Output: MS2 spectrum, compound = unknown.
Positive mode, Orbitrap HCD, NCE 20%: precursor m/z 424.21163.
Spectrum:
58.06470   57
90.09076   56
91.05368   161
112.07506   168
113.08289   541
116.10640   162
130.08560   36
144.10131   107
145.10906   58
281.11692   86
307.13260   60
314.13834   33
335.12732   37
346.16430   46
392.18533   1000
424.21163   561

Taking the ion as [M+H]+, the neutral mass is 424.21163 - 1.0073 = 423.2044 Da.
The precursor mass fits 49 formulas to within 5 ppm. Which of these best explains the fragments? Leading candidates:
C25H29NO5 -0.5 ppm, 100%
C18H29N7O3S -2.1 ppm, 100%
C22H30FNO6 -3.2 ppm, 100%
Rather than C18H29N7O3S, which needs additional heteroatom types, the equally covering C25H29NO5 is selected (-0.5 ppm, RDBE 12).
Major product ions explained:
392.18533 C24H26NO4+, loss of methanol (CH4O)
116.10640 C6H14NO+, loss of C19H16O4
113.08289 C6H11NO+, loss of C19H19O4
112.07506 C6H10NO+, loss of C19H20O4
91.05368 C7H7+, loss of C18H23NO5; benzyl/tropylium
Fragment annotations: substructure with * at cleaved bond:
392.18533 *CCCNC(=O)C(C)Oc1cc(C)cc2oc(=O)c(Cc3ccccc3)c(C)c12
116.10640 *CCCNC(=O)C(*)C
113.08289 *CCCNC(=O)C(*)C
112.07506 *CCCNC(=O)C(*)C
ID: COCCCNC(=O)C(C)Oc1cc(C)cc2oc(=O)c(Cc3ccccc3)c(C)c12  FORMULA: C25H29NO5
